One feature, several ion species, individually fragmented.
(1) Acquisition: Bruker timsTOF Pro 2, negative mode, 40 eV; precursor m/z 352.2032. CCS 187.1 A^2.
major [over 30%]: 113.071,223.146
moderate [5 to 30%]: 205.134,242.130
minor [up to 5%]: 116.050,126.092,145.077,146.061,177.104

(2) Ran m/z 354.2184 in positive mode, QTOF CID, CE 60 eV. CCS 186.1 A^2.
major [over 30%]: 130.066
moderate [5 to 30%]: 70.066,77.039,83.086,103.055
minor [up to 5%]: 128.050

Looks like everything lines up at 353.2105 from 352.2032 as [M-H]-, 353.2111 from 354.2184 as [M+H]+ neutral.
What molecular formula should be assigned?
C21H27N3O2
Give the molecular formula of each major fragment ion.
from the [M+H]+ precursor, 130.066 C9H8N+; 83.086 C6H11+; 77.039 C6H5+; 70.066 C4H8N+
SMILES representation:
O=C(NCc1cc2ccccc2[nH]1)C1CCCN1C(=O)C1CCCCC1
